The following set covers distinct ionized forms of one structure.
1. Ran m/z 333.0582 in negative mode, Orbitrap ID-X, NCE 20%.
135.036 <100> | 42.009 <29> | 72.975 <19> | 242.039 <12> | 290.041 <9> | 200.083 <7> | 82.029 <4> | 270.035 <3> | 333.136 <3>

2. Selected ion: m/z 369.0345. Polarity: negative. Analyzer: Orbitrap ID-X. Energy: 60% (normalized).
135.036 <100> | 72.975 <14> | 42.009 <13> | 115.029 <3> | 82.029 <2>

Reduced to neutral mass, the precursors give 334.0655 from 333.0582 as [M-H]-; 334.0651 from 369.0345 as [M+Cl]-.
Which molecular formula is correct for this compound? C13H11FN6O2S. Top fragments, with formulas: from the [M+Cl]- precursor, 72.975 C2HOS-. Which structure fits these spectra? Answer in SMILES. Cc1cc(NC(=O)CSc2nnnn2-c2ccccc2F)no1.
